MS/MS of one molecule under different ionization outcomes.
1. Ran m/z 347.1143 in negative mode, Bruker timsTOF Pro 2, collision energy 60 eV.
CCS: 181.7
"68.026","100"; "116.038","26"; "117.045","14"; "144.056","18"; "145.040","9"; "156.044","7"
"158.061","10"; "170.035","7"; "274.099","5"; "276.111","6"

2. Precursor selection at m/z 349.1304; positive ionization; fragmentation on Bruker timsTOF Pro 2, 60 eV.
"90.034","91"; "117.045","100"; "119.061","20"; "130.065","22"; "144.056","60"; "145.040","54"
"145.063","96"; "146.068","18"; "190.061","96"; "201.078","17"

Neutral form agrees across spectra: 348.1216 from 347.1143 as [M-H]-; 348.1231 from 349.1304 as [M+H]+.
FORMULA: C19H16N4O3
FRAGMENTS: from the [M-H]- precursor, 170.035 C9H4N3O-, 158.061 C10H8NO-, 156.044 C10H6NO-, 144.056 C8H6N3-, 68.026 C2H2N3-
SMILES: O=C(O)C1Cc2ccccc2CN1C(=O)c1cccc(-n2cncn2)c1
NAME: 2-[3-(1H-1,2,4-triazol-1-yl)benzoyl]-1,2,3,4-tetrahydroisoquinoline-3-carboxylic acid
